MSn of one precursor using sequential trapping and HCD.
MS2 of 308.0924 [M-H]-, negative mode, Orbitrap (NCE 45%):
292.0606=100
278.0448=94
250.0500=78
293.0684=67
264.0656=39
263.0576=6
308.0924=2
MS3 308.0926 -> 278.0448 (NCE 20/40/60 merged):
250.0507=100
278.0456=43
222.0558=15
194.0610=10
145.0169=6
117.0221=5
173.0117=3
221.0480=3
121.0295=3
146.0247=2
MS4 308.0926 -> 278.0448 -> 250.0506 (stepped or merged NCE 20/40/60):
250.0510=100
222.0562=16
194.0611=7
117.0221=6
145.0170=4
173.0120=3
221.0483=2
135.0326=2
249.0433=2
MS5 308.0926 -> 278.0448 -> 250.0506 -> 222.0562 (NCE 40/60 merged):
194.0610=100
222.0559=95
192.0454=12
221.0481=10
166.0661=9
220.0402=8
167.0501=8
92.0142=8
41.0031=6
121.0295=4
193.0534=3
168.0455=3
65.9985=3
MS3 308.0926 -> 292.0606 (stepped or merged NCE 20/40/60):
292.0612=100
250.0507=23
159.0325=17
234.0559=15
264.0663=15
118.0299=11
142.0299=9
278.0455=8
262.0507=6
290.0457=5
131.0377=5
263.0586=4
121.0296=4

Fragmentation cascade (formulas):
C18H14NO4- -(C2H6)-> C16H8NO4- -(CO)-> C15H8NO3- -(CO)-> C14H8NO2-
C18H14NO4- -(CH4)-> C17H10NO4-
Question: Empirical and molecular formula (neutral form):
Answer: C18H15NO4
Question: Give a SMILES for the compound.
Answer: c1(C(=O)c2ccccc2)c[nH]c2cc(OC)c(OC)cc2c1=O
